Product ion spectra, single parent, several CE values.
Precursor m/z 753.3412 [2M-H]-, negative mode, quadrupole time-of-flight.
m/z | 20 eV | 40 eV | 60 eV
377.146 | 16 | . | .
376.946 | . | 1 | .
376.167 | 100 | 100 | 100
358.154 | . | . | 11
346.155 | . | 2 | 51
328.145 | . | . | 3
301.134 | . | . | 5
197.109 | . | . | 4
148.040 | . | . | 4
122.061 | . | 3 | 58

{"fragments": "376.167 C22H22N3O3-, 358.154 C22H20N3O2-, 346.155 C21H20N3O2-, 122.061 C7H8NO-", "formula": "C22H23N3O3", "name": "(2S,3S)-2-(1-benzyl-1H-pyrazol-4-yl)-N-(2-hydroxy-4-methylphenyl)oxolane-3-carboxamide", "smiles": "Cc1ccc(NC(=O)C2CCOC2c2cnn(Cc3ccccc3)c2)c(O)c1"}
